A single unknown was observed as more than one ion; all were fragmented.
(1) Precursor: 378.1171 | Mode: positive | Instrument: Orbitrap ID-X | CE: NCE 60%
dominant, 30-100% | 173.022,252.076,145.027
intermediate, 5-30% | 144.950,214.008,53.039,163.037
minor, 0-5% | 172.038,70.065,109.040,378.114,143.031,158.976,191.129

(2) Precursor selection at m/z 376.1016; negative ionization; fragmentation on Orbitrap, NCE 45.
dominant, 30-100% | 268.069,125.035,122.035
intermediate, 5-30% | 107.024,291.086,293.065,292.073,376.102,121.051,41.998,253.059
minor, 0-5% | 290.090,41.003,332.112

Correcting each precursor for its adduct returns 377.1098 from 378.1171 as [M+H]+, 377.1089 from 376.1016 as [M-H]-.
Formula	C17H14F3N5O2
Fragments	from the [M+H]+ precursor, 173.022 C8H4F3O+; 172.038 C8H5F3N+; 145.027 C7H4F3+
Smiles	Cc1cc(NC(=O)c2cccc(C(F)(F)F)c2)n(-c2nc(=O)cc(C)[nH]2)n1
